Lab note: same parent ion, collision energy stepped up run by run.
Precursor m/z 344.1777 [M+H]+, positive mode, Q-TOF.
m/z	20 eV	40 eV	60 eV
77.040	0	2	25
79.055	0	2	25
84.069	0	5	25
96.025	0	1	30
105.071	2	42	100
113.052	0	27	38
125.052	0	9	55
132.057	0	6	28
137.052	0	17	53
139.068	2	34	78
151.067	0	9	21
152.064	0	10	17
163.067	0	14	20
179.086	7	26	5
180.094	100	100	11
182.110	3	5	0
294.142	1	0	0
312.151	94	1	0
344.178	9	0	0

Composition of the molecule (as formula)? C19H22FN3O2. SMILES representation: COCc1cccc(CC(=O)N2CCN(c3ncccc3F)CC2)c1.
